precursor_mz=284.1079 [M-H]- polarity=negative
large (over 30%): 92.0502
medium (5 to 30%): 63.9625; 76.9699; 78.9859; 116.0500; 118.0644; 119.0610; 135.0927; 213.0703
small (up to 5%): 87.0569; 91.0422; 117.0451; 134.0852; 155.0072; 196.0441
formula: C12H19N3O3S
fragments: 116.0500 C8H6N-, 92.0502 C6H6N-, 78.9859 CH3O2S-
smiles: CCNC(=O)NC(C)c1ccccc1NS(C)(=O)=O
name: 3-ethyl-1-[1-(2-methanesulfonamidophenyl)ethyl]urea
instrument: Bruker timsTOF Pro 2
collision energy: 60 eV
ccs: 164.2
